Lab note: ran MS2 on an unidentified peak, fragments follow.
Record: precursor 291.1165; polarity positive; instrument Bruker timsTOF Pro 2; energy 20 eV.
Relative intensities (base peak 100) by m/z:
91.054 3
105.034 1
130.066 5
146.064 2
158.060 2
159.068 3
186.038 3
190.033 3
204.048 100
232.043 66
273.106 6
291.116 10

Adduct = [M+H]+
Formula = C15H18N2O2S
Name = 2-{[(5-phenyl-1,2-oxazol-3-yl)methyl]sulfanyl}-N-propylacetamide
Smiles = CCCNC(=O)CSCc1cc(-c2ccccc2)on1
